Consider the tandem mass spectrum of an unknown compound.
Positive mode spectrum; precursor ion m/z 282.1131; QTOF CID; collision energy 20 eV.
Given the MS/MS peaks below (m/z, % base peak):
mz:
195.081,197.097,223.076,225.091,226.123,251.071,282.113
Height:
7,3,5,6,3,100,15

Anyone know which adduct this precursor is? [M+H]+. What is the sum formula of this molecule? C17H15NO3. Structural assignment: CNC(=O)c1cc2cccc(-c3ccccc3OC)c2o1.
